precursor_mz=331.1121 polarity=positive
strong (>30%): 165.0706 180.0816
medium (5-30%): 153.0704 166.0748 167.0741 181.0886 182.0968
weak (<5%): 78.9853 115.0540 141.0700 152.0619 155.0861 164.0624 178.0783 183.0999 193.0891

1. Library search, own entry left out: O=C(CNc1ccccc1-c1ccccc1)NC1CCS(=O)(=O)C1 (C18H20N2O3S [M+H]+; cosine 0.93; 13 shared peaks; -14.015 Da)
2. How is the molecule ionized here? [M+H]+
3. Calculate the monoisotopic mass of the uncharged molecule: 330.1038
4. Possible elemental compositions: C17H18N2O3S (+3.1 ppm), C19H16F2O3 (-5.8 ppm), C22H18OS (-9.1 ppm); 73 CHNOPSFCl formulas within 10 ppm
5. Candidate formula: C17H18N2O3S
6. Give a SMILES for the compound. CC(NS(C)(=O)=O)C(=O)Nc1ccc2c(c1)Cc1ccccc1-2
7. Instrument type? Bruker timsTOF Pro 2
8. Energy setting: 60 eV
9. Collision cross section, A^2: 181.1
